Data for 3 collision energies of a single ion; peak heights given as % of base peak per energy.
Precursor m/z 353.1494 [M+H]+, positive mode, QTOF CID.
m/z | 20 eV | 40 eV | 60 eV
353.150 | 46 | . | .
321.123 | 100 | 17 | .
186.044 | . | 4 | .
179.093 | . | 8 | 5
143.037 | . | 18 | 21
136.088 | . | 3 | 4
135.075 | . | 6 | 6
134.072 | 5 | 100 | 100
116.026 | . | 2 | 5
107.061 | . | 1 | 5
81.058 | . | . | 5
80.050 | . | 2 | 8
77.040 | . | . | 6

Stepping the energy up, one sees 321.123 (C14H18ClN6O+) lose its lead to 134.072 (C7H8N3+).
Question: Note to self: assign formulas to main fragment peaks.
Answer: 321.123 C14H18ClN6O+; 143.037 C6H8ClN2+; 134.072 C7H8N3+
Question: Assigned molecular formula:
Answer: C15H21ClN6O2
Question: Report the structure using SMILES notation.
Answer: COCc1nc2n(n1)CC(NC(=O)Cn1nc(C)c(Cl)c1C)CC2
